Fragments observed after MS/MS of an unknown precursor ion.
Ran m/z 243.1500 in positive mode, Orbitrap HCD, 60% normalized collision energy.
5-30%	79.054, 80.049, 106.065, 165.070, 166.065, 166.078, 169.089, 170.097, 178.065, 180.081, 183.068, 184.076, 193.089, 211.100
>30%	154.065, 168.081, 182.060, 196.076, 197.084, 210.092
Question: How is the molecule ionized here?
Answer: [M+H]+
Question: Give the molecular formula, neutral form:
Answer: C15H18N2O
Question: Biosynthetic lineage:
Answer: Alkaloids; Pseudoalkaloids; Terpenoid alkaloids
Question: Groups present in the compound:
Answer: primary amine; pyridine
Question: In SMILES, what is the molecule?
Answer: CC=C1C2C=C(C)CC1(N)c1ccc(=O)[nH]c1C2
Question: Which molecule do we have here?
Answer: Huperzine A
Question: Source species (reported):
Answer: Huperzia serrata, Phlegmariurus varius and others
